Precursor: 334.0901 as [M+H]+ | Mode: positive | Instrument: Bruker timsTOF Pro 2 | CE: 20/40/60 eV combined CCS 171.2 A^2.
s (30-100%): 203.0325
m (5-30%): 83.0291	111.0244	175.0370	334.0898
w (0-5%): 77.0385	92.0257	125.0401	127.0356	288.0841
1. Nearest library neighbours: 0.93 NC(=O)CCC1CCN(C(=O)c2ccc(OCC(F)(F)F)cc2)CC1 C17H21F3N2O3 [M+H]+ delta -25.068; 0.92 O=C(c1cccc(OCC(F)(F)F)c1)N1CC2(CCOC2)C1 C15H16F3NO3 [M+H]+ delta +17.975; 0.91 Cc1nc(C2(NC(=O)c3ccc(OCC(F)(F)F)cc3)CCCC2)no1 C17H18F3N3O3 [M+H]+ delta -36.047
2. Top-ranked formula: C14H14F3NO5
3. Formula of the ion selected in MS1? C14H15F3NO5+
4. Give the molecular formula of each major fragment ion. 203.0325 C9H6F3O2+; 175.0370 C8H6F3O+; 92.0257 C6H4O+
5. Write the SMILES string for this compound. O=C(O)C1CN(C(=O)c2ccc(OCC(F)(F)F)cc2)CCO1
